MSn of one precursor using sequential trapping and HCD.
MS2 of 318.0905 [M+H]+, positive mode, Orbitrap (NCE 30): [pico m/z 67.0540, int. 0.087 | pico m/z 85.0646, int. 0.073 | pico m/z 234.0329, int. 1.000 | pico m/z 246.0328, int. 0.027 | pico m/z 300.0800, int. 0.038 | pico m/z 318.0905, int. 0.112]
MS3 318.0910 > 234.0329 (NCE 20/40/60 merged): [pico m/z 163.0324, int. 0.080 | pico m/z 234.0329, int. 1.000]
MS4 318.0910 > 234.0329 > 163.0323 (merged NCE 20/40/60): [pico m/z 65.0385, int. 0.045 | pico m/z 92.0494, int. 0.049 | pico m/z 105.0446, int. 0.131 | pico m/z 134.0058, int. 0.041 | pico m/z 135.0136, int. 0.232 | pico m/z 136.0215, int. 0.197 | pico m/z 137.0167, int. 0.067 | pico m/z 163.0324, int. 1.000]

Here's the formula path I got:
C15H16N3O3S+ -(C5H8O)-> C10H8N3O2S+
formula: C15H15N3O3S
smiles: Cn1c(=O)n(CC2CCCO2)c(=O)c2c3cccnc3sc21
